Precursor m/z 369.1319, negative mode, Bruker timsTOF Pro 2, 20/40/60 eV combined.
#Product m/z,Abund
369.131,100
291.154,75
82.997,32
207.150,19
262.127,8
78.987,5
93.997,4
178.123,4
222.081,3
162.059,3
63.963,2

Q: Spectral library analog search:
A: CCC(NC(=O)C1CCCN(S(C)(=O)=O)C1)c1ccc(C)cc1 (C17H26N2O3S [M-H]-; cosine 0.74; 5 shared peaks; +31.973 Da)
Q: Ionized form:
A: [M-H]-
Q: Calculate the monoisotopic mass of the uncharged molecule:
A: 370.1385
Q: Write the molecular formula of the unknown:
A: C17H26N2O3S2
Q: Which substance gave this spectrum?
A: N-[cyclopentyl(thiophen-2-yl)methyl]-1-methanesulfonylpiperidine-3-carboxamide
Q: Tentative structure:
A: CS(=O)(=O)N1CCCC(C(=O)NC(c2cccs2)C2CCCC2)C1
